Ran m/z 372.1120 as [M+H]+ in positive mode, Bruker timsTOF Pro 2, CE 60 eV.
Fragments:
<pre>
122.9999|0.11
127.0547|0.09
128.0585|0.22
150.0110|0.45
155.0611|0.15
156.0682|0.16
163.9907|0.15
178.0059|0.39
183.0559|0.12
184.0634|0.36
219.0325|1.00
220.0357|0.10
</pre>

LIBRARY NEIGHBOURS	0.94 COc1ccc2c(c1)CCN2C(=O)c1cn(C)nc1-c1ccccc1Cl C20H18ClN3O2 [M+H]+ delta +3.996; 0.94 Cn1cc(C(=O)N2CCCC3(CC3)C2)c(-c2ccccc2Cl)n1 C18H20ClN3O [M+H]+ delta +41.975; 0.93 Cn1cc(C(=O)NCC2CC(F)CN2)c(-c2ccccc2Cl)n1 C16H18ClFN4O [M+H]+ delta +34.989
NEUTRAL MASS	371.1037
FORMULA	C19H18ClN3O3
RDBE	12
NAME	3-(2-chlorophenyl)-N-(3,4-dimethoxyphenyl)-1-methyl-1H-pyrazole-4-carboxamide
SMILES	COc1ccc(NC(=O)c2cn(C)nc2-c2ccccc2Cl)cc1OC
